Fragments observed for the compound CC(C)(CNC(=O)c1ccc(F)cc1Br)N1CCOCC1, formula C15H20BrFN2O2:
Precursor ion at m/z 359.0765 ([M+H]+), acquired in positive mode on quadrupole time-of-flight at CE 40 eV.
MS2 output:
major (> 30 %):
200.935
moderate (5–30 %):
88.076
minor (≤ 5 %):
272.009 274.006
Collision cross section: 170.0
